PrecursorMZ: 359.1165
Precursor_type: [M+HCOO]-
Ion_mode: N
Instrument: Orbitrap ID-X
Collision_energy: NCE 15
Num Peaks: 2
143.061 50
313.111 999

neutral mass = 314.1179
formula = C16H15FN4O2
fragments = 313.111 C16H14FN4O2-, 143.061 C9H7N2-
neutral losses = CH2O2 (formic acid from the adduct) to 313.111
smiles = c1(F)cncc(C(=O)NCc2cncc(N3CCCC3=O)c2)c1
